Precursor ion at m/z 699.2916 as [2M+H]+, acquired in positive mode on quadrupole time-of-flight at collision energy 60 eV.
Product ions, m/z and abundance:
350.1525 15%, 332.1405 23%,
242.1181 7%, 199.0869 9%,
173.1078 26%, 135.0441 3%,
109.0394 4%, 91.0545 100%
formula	C20H19N3O3
diagnostic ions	91.0545 = benzyl/tropylium
smiles	Cc1c(C(=O)NCc2cccc(C(=O)O)c2)cnn1Cc1ccccc1
